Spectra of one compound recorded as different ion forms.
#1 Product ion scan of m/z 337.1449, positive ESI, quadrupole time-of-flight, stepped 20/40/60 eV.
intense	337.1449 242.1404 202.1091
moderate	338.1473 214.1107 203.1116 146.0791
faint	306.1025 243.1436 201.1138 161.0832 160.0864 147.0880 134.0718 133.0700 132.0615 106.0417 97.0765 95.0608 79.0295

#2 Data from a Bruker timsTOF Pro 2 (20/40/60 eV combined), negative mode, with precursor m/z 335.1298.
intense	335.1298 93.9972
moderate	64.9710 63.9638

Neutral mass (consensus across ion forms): 336.1376 from 337.1449 as [M+H]+, 336.1371 from 335.1298 as [M-H]-
formula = C14H20N6O2S
fragments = from the [M+H]+ precursor, 242.1404 C13H16N5+; 202.1091 C10H12N5+; 201.1138 C11H13N4+; 134.0718 C7H8N3+; 79.0295 C4H3N2+
smiles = CNS(=O)(=O)C1CCN(c2ccc(-n3nc(C)cc3C)nn2)C1
